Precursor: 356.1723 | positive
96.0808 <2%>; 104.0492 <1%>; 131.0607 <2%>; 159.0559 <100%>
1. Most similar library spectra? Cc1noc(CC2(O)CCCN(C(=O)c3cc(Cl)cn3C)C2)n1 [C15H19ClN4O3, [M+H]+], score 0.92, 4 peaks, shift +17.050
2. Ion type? [M+H]+
3. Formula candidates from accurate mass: C17H29Cl2F2N (+1.4 ppm), C18H21N5O3 (+1.6 ppm), C10H22F5N5O3 (+2.1 ppm), C17H26ClN3O3 (-3.5 ppm); 48 CHNOPSFCl formulas within 10 ppm
4. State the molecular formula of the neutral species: C18H21N5O3
5. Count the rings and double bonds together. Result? 11
6. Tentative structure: Cc1ccn2ncc(C(=O)N3CCCC(O)(Cc4nc(C)no4)C3)c2c1
7. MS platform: Bruker timsTOF Pro 2
8. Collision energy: 40 eV
9. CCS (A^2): 183.5
